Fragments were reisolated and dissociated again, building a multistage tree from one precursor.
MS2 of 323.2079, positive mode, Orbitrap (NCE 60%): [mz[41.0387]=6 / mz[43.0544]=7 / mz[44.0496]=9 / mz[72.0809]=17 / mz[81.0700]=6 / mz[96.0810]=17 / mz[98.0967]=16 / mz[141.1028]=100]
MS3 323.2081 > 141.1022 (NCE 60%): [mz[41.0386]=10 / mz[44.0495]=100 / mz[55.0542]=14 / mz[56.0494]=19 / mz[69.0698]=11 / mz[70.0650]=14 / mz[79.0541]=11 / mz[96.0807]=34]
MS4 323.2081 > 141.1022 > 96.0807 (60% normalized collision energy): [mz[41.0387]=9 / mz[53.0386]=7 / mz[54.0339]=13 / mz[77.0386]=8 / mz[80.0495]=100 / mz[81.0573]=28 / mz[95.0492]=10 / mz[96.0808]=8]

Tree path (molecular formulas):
C16H27N4O3+ -(C9H14N2O2)-> C7H13N2O+ -(CH3NO)-> C6H10N+
ADDUCT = [M+H]+
FORMULA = C16H26N4O3
SMILES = Cc1noc(C)c1NC(=O)N1CCCC(CNC(=O)C(C)C)C1
NAME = N-(3,5-dimethyl-1,2-oxazol-4-yl)-3-[(2-methylpropanamido)methyl]piperidine-1-carboxamide
